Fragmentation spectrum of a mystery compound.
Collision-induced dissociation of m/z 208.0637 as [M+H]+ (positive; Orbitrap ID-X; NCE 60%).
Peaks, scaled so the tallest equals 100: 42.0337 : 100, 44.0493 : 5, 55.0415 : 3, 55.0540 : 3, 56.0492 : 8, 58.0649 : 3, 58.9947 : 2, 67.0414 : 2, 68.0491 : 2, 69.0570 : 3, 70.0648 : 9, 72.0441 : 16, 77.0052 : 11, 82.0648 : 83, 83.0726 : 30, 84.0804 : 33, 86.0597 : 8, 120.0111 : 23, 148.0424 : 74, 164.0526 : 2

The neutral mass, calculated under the [M+H]+ assumption, is 208.0637 - 1.0073 = 207.0564 Da.
My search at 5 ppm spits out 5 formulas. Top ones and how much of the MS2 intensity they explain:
C10H10ClN3 +0.5 ppm, 68%
C7H13NO4S -0.5 ppm, 100%
C5H7F2N5O2 -1.7 ppm, 81%
C6H11FN3O2P -4.2 ppm, 73%
m/z 84.0804 -> C5H10N+ (from C7H13NO4S); no match within C5H7F2N5O2.
Looks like C7H13NO4S is the answer: fragments fit, -0.5 ppm, RDBE 2.
Major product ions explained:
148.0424 C5H10NO2S+, loss of acetic acid (C2H4O2)
84.0804 C5H10N+, loss of C2H4O4S
83.0726 C5H9N+, loss of C2H5O4S
82.0648 C5H8N+, loss of C2H6O4S
42.0337 C2H4N+, loss of C5H10O4S
Candidate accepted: CN1CCS(=O)(=O)CC1CC(=O)O, C7H13NO4S.
